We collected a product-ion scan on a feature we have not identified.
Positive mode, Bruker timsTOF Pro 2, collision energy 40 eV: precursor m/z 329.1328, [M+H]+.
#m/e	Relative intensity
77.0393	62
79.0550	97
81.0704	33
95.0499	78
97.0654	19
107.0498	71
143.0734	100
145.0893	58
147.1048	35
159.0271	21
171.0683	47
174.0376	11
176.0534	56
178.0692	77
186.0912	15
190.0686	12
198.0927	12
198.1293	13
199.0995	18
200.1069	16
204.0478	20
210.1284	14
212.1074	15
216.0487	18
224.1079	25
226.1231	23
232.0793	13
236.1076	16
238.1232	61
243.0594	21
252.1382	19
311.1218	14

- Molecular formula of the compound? C18H20N2O2S
- Structural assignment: O=C(Nc1nc2c3c(ccc2s1)CCCC3)C1CC12CCOC2
